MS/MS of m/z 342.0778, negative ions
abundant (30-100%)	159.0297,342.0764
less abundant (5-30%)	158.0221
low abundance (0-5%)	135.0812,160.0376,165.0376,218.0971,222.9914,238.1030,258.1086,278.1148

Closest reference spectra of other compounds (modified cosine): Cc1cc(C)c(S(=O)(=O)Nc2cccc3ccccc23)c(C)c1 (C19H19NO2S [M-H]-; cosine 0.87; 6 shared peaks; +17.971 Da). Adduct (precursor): [M-H]-. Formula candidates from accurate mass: C16H16F3NO2S (-0.9 ppm), C21H13NO4 (+1.8 ppm), C13H14F5NO4 (+2.3 ppm), C9H13F4N7OS (+3.6 ppm), C12H20Cl2FN3O3 (-4.4 ppm); 43 CHNOPSFCl formulas within 5 ppm. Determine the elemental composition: C16H16F3NO2S. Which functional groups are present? aniline nitrogen; sulfonamide; benzene ring; trifluoromethyl. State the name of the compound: m-3M3FBS. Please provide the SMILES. Cc1cc(C)c(S(=O)(=O)Nc2cccc(C(F)(F)F)c2)c(C)c1. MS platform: Orbitrap ID-X. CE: NCE 20/45/60 merged.
